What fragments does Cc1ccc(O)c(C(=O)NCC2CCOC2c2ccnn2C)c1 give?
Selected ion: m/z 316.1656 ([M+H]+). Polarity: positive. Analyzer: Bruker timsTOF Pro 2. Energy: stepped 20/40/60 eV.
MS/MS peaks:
MAJOR (>30%): [135.045 [C8H7O2+],153.103 [C8H13N2O+],165.103 [C9H13N2O+]]
MODERATE (5-30%): [77.039 [C6H5+],122.084 [C7H10N2+],123.092 [C7H11N2+],135.093 [C8H11N2+],182.129 [C9H16N3O+],274.056,316.166 [C17H22N3O3+]]
MINOR (<5%): [95.061 [C5H7N2+]]
CCS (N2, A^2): 170.6
